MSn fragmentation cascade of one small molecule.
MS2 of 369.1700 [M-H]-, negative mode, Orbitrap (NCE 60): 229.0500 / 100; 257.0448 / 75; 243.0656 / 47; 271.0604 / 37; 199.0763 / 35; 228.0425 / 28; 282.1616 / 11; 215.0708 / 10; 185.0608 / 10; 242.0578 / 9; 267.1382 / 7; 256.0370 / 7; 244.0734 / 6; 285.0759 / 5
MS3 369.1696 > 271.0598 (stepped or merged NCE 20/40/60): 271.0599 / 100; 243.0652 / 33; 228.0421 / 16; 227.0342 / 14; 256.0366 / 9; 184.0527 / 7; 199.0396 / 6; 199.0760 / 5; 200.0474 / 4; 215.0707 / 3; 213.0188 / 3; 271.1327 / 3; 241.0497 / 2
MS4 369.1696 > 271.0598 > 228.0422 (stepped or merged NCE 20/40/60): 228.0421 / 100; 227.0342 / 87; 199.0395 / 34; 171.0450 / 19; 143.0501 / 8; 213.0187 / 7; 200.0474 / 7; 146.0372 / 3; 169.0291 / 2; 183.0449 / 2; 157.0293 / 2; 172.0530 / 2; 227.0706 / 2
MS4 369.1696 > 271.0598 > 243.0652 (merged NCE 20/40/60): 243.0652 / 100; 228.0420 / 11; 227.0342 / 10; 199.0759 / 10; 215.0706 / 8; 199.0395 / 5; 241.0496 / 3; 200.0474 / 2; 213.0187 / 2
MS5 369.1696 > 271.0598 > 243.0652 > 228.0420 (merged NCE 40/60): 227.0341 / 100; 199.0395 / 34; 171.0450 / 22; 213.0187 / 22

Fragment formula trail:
C22H25O5- -(C7H14)-> C15H11O5- -(C2H3O)-> C13H8O4-
C22H25O5- -(C7H14)-> C15H11O5- -(CO)-> C14H11O4- -(CH3)-> C13H8O4-
1. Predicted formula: C22H26O5
2. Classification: Organoheterocyclic compounds / Naphthofurans
3. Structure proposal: COC1=C(C)C(=O)c2c(cc(O)c3c2OC(C)C3(C)CCC=C(C)C)C1=O
4. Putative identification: Furaquinocin C
